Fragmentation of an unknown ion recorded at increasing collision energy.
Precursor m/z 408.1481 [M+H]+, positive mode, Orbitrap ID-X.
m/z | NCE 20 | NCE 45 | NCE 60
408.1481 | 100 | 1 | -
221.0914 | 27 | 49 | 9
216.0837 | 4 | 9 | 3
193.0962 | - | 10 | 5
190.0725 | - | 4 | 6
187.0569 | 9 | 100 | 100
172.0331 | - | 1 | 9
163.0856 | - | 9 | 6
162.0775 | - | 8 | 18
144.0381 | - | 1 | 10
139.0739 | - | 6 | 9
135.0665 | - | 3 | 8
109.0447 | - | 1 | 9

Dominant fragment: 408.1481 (C18H20F2N5O4+) at low energy, 187.0569 (C9H9F2O2+) at high energy.
- Determine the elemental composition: C18H19F2N5O4
- Please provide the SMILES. n1cc(OCc2c(F)c(OC)cc(OC)c2F)cnc1Nc1cnn(CCO)c1
